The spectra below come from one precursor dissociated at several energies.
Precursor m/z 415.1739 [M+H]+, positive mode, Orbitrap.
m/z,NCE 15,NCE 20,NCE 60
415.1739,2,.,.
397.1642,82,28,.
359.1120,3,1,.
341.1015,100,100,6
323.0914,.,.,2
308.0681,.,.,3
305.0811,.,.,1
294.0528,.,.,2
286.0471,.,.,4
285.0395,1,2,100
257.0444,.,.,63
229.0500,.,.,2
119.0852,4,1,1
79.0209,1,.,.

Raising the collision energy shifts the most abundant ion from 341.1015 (C19H17O6+) to 285.0395 (C15H9O6+).
1. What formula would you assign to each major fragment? 397.1642 C23H25O6+, 341.1015 C19H17O6+, 285.0395 C15H9O6+, 257.0444 C14H9O5+
2. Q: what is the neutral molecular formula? C23H26O7
3. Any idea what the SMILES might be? CC(C)=CCc1c(O)cc2oc3cc(O)c(O)c(CCC(C)(C)O)c3c(=O)c2c1O
4. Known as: Garcinone C
